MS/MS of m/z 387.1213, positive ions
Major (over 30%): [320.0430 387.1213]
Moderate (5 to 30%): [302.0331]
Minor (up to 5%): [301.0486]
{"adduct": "[M+H]+", "neutral_mass": "386.1146", "formula": "C19H19ClN4O3", "fragments": "302.0331 C14H9ClN3O3+, 301.0486 C14H10ClN4O2+", "smiles": "Cn1cc(C(=O)NC2CCCC2)c2[nH]c(=O)n(-c3ccc(Cl)cc3)c(=O)c21", "instrument": "Orbitrap ID-X", "collision_energy": "NCE 20%"}
